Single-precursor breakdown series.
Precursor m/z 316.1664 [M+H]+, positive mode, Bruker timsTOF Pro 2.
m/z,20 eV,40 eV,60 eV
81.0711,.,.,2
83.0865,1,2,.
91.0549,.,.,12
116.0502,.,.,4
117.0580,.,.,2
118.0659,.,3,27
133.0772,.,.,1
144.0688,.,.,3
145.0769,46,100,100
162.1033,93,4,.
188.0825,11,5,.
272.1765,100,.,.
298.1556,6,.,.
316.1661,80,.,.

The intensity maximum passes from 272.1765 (C16H22N3O+) at low energy to 145.0769 (C9H9N2+) at high energy.
Note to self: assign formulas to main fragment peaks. 272.1765 C16H22N3O+; 188.0825 C10H10N3O+; 162.1033 C9H12N3+; 145.0769 C9H9N2+; 118.0659 C8H8N+; 91.0549 C7H7+
Formula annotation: C17H21N3O3
Give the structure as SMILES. Cc1ccc2[nH]c(CNC(=O)C(C(=O)O)C3CCCC3)nc2c1
